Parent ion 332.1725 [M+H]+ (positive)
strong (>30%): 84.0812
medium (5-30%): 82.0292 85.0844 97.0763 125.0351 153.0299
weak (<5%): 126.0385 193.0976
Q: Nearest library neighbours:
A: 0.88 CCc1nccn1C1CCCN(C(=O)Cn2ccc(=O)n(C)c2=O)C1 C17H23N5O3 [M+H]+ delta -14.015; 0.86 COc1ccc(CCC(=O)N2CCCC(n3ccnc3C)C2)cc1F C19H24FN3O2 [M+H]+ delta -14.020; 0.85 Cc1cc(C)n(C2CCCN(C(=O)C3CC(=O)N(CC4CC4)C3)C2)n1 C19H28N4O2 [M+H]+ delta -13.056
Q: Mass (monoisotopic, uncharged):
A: 331.1644
Q: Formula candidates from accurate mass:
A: C16H21N5O3 (+2.4 ppm), C10H23F2N5O5 (-4.5 ppm), C11H21F4N5O2 (+6.3 ppm), C15H25NO7 (+6.4 ppm), C10H26ClN5O5 (+9.0 ppm); 36 CHNOPSFCl formulas within 10 ppm
Q: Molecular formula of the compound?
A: C16H21N5O3
Q: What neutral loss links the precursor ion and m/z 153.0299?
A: C10H17N3
Q: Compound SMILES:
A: C(C(=O)N1CCCC(n2ccnc2CC)C1)n1ccc(=O)[nH]c1=O
Q: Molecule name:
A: 1-{2-[3-(2-ethyl-1H-imidazol-1-yl)piperidin-1-yl]-2-oxoethyl}-1,2,3,4-tetrahydropyrimidine-2,4-dione
Q: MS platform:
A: Bruker timsTOF Pro 2
Q: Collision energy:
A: 40 eV
Q: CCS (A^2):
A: 175.8
